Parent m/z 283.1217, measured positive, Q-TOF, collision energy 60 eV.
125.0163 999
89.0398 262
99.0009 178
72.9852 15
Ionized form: [M+H]+
Neutral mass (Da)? 282.1135
Q: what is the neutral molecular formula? C14H19ClN2O2
State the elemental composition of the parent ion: C14H20ClN2O2+
SMILES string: CN(C(=O)COCc1ccccc1Cl)C1CCNC1
